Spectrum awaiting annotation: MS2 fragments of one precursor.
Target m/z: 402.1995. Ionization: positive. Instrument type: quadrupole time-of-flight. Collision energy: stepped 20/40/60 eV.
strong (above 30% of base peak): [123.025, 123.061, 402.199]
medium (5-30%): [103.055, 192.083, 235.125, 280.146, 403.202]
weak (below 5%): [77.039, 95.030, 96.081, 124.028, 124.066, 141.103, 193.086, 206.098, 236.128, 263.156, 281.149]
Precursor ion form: [M+H]+. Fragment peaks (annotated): 280.146 C14H19FN3O2+, 96.081 C6H10N+, 95.030 C6H4F+. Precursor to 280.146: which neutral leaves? C8H7F. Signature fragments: 77.039 = phenyl. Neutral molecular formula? C22H25F2N3O2. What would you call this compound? 4-fluoro-N-[1-({[1-(4-fluorophenyl)ethyl]carbamoyl}methyl)piperidin-4-yl]benzamide. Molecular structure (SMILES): c1cc(C(=O)NC2CCN(CC(=O)NC(C)c3ccc(F)cc3)CC2)ccc1F.
